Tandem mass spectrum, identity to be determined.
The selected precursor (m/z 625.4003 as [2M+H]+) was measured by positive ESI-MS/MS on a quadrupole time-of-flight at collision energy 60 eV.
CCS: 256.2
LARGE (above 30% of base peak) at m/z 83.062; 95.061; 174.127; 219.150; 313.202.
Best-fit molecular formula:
C18H24N4O
What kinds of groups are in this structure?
urea, benzene ring, pyrazole
Putative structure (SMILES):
Cc1[nH]ncc1CNC(=O)NC1CCC(c2ccccc2)CC1
